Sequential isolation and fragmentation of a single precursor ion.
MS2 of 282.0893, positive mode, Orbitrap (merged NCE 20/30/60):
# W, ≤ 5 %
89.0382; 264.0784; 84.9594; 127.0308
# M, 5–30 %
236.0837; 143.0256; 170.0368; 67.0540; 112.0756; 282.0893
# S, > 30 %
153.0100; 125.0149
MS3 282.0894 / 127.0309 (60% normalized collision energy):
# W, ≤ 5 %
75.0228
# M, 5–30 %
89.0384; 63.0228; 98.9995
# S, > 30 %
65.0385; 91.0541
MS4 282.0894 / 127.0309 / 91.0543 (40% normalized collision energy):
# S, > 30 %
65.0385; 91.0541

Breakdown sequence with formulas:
C14H17ClNO3+, minus C7H9NO3 gives C7H8Cl+, minus ClH gives C7H7+
Ionization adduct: [M+H]+. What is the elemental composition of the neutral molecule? C14H16ClNO3. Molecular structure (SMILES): c1(Cl)cc(C(=O)NC2CCC(C(=O)O)C2)ccc1C.
